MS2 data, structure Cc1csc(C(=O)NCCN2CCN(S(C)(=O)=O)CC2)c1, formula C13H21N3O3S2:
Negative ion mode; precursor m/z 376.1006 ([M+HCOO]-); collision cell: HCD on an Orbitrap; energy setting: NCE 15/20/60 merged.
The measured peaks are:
[44.9976 = 100 / 78.9853 = 5 / 97.0111 = 18 / 120.0119 = 2 / 330.0949 = 32]
